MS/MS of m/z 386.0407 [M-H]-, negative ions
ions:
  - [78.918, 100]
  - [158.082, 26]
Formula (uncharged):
C16H19BrFNO4
Note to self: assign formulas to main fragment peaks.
158.082 C7H12NO3-, 78.918 Br-
Write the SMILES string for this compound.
O=C(O)CN(C(=O)CCc1ccc(Br)cc1F)C1CCOCC1
Which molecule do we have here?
2-[3-(4-bromo-2-fluorophenyl)-N-(oxan-4-yl)propanamido]acetic acid
MS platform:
Bruker timsTOF Pro 2
Collision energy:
60 eV
Collision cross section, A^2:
260.7
